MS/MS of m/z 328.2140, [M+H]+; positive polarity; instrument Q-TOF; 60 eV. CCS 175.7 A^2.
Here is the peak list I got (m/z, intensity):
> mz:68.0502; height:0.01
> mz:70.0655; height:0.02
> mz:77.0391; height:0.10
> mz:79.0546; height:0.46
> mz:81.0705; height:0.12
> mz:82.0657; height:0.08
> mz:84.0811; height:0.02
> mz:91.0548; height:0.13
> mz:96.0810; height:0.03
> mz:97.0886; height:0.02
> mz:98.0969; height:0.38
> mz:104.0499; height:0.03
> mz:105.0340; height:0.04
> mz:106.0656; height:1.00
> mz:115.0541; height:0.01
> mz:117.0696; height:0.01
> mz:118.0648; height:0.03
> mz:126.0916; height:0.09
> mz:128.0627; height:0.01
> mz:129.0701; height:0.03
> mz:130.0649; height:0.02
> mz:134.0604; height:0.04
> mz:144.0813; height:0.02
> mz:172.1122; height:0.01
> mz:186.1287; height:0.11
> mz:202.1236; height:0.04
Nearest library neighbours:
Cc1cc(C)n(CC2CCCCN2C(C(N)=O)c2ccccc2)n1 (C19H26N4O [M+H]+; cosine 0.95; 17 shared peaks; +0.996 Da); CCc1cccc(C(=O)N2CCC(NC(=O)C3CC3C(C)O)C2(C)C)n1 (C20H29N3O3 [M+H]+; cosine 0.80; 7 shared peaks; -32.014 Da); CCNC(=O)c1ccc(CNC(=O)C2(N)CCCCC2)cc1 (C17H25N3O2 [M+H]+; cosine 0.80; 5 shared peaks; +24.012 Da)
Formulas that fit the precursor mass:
C15H26FN5O2 (-1.0 ppm), C18H25N5O (+2.5 ppm), C13H31FN3O3P (-6.1 ppm), C17H29NO5 (+6.6 ppm); 17 CHNOPSFCl formulas within 10 ppm
What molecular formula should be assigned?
C18H25N5O
Marker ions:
91.0548 = benzyl/tropylium; 77.0391 = phenyl
Output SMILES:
Cc1nc(C)n(CC2CCCCN2C(C(N)=O)c2ccccc2)n1
Which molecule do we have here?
2-{2-[(3,5-dimethyl-1H-1,2,4-triazol-1-yl)methyl]piperidin-1-yl}-2-phenylacetamide
